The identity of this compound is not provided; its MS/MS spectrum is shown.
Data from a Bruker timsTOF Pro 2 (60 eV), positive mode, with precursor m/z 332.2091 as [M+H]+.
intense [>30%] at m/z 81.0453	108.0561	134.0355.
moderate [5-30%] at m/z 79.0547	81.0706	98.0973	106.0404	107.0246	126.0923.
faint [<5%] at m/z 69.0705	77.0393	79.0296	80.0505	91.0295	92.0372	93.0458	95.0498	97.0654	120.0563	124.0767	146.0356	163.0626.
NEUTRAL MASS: 331.2008
PRECURSOR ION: C17H26N5O2+
FORMULA: C17H25N5O2
RDBE: 8
SMILES: CC(C)(C)n1cc(C#N)cc1NC(=O)NCC1(C(N)=O)CCCC1
